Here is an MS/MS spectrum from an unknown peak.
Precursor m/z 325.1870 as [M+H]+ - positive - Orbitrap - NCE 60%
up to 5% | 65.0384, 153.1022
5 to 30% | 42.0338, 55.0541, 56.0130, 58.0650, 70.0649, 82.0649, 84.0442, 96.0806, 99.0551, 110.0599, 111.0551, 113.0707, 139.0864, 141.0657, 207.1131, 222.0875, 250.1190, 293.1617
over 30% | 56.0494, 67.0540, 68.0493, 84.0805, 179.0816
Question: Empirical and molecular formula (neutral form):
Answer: C15H24N4O4
Question: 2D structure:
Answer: COCCNC(=O)N1CCC(N2CC(=O)N(C3CC3)C2=O)CC1
